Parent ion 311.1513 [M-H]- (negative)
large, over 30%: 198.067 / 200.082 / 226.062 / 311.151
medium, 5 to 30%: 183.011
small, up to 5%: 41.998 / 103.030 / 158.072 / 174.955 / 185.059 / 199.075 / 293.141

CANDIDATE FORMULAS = C17H20N4O2 (-0.2 ppm), C9H24N6O4S (+1.9 ppm), C12H21ClN8 (+2.6 ppm), C12H23F3N4S (-3.1 ppm); 17 CHNOPSFCl formulas within 5 ppm
FORMULA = C17H20N4O2
PRECURSOR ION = C17H19N4O2-
RDBE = 10
GROUPS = amide; pyridine; pyrimidine
SMILES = Cc1nc(-c2cccnc2)[nH]c(=O)c1CC(=O)NC(C)C1CC1
INSTRUMENT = Orbitrap ID-X
COLLISION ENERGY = merged NCE 20/45/60
